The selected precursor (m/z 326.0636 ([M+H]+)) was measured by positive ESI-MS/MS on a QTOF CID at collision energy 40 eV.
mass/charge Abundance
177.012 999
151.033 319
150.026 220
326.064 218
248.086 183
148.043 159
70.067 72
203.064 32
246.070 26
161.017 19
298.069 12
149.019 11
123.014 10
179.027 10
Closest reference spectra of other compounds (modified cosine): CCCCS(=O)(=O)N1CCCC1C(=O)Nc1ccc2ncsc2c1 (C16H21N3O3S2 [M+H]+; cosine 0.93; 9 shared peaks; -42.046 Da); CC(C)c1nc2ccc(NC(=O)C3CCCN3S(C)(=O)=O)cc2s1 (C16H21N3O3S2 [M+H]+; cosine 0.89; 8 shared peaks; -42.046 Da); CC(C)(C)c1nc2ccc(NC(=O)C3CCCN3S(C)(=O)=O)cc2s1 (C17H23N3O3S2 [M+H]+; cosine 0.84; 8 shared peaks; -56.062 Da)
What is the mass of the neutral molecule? 325.0555
Elemental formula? C13H15N3O3S2
Annotated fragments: 248.086 C12H14N3OS+; 203.064 C11H11N2S+; 177.012 C8H5N2OS+; 151.033 C7H7N2S+; 150.026 C7H6N2S+; 148.043 C5H10NO2S+; 70.067 C4H8N+
Total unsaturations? 8
Detected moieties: amide, sulfonamide, benzene ring, pyrrolidine, thiazole
Identify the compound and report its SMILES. CS(=O)(=O)N1CCCC1C(=O)Nc1ccc2ncsc2c1
